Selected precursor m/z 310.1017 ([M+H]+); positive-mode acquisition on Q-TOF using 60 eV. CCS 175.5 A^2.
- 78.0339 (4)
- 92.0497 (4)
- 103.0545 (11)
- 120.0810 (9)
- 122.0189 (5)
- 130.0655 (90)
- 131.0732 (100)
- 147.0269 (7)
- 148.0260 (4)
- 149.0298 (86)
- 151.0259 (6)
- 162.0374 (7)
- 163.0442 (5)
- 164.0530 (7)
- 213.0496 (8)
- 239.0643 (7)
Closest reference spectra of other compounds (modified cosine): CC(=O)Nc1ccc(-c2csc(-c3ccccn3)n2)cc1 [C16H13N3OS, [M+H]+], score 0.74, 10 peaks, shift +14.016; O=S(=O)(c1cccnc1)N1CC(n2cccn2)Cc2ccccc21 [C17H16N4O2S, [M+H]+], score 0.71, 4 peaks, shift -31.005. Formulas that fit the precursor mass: C17H15N3OS (+2.7 ppm), C8H19Cl2F2N5O (+3.1 ppm), C11H18Cl2FN5 (+6.8 ppm), C10H16FN3O7 (-9.1 ppm); 48 CHNOPSFCl formulas within 10 ppm. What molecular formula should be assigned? C17H15N3OS. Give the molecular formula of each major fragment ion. 239.0643 C14H11N2S+, 213.0496 C12H9N2S+, 92.0497 C6H6N+, 78.0339 C5H4N+. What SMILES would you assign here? CC(=O)Nc1ccc(-c2nc(-c3ccccn3)sc2C)cc1.
